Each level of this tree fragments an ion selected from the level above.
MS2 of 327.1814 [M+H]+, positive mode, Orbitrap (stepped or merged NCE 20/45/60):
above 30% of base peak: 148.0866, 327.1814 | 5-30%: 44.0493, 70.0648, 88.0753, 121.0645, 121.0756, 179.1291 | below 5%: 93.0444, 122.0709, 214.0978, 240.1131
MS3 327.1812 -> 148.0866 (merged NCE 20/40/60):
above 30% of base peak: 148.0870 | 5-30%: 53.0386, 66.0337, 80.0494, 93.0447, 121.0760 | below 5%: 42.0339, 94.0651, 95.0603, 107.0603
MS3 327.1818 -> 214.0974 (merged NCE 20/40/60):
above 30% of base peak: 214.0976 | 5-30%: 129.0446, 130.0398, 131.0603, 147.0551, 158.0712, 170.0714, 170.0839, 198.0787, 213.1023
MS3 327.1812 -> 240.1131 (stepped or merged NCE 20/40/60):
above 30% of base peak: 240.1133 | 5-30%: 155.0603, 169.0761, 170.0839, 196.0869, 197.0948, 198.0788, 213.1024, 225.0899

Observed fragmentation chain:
C18H23N4O2+ -(C10H13NO2)-> C8H10N3+
1. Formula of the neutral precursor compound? C18H22N4O2
2. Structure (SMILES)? COc1cccc(CC(=O)N(C)C2CN(c3ccc(C)nn3)C2)c1
